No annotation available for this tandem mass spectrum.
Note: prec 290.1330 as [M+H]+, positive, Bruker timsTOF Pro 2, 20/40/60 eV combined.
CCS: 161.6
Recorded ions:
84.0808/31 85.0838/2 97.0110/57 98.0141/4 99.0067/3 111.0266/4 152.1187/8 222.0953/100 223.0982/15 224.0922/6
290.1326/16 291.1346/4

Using [M+H]+, the arithmetic 290.1330 - 1.0073 gives 289.1257 Da for M.
27 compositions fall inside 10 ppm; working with C15H19N3OS (+2.9 ppm; RDBE 8).
Explained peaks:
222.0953 C12H16NOS+, loss of C3H4N2
152.1187 C8H14N3+, loss of C7H6OS
111.0266 C6H7S+, loss of C9H13N3O
97.0110 C5H5S+, loss of C10H15N3O
84.0808 C5H10N+, loss of C10H10N2OS
Structural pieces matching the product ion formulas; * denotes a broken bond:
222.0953 *CC1CCCN1C(=O)CCc1ccsc1
152.1187 *N1CCCC1Cn1cccn1
111.0266 *CCc1ccsc1
97.0110 *Cc1ccsc1
Best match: O=C(CCc1ccsc1)N1CCCC1Cn1cccn1 [C15H19N3OS]
